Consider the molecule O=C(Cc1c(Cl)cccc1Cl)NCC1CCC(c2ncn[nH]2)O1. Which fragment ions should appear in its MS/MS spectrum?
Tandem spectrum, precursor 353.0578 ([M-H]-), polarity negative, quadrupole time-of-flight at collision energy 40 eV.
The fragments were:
> 30 %: 108.057 [C5H6N3-] / 158.977 [C7H5Cl2-] / 167.094 [C7H11N4O-].
